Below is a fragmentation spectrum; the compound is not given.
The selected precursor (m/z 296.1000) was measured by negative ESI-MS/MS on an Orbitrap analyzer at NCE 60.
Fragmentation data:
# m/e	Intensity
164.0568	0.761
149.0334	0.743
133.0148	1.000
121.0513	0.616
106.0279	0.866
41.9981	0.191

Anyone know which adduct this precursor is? [M-H]-
Molecular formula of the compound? C11H15N5O5
What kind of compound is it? Purine nucleosides
Structure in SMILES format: CNc1nc(=O)c2ncn(C3OC(CO)C(O)C3O)c2[nH]1
Name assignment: N2-methyl-guanosine
It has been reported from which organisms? Lactobacillus acidophilus
